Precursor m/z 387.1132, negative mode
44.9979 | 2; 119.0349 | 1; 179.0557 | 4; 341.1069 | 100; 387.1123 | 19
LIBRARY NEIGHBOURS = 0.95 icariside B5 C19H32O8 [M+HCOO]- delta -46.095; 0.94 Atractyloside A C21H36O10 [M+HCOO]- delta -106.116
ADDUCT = [M+HCOO]-
NEUTRAL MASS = 342.1162
FORMULA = C12H22O11
CLASS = Organic oxygen compounds > Organooxygen compounds > Carbohydrates and carbohydrate conjugates
NP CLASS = Carbohydrates / Saccharides / Disaccharides
GROUPS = alcohol; glycoside
SMILES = OCC1OC(OC2OC(CO)C(O)C(O)C2O)C(O)C(O)C1O
NAME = trehalose
REPORTED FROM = Caenorhabditis elegans, Streptomyces coelicolor and 5 more
INSTRUMENT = Orbitrap ID-X
COLLISION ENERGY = NCE 15%
